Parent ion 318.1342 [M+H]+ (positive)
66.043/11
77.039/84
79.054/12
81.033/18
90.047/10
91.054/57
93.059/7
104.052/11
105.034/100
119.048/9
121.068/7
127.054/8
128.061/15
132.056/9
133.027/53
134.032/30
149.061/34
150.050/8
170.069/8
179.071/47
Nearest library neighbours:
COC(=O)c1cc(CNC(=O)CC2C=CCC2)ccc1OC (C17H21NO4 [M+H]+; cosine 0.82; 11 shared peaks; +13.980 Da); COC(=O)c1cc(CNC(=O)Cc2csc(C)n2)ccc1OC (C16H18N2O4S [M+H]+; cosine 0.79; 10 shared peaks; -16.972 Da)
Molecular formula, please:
C17H19NO5
What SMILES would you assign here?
COC(=O)c1cc(CNC(=O)CCc2ccco2)ccc1OC
MS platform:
Bruker timsTOF Pro 2
Which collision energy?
60 eV
Collision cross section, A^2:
179.2
